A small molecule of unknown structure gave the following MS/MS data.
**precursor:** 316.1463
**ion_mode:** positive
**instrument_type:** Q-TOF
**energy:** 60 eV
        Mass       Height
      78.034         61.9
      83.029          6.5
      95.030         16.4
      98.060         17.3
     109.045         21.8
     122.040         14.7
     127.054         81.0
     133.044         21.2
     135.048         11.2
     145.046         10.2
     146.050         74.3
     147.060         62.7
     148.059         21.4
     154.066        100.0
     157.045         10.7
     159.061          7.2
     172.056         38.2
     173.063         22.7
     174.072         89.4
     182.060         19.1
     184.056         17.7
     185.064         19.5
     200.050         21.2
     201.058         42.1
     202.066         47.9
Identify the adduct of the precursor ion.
[M+H]+
Monoisotopic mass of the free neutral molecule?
315.1383
What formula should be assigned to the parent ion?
C17H19FN3O2+
Precursor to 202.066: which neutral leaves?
C5H10N2O
Which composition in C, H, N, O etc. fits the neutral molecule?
C17H18FN3O2
RDBE:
10
Structure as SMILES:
O=C(NCc1cccnc1Oc1cccc(F)c1)N1CCCC1
